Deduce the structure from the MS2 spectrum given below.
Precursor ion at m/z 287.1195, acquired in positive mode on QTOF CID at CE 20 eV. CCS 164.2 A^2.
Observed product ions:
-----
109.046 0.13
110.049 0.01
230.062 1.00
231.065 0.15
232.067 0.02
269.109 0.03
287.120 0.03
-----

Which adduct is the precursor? [M+H]+. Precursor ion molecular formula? C16H16FN2O2+. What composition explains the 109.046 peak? C7H6F+. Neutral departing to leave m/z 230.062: C3H7N. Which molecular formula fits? C16H15FN2O2. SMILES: O=C(NC1CC1)c1cccnc1OCc1ccccc1F.
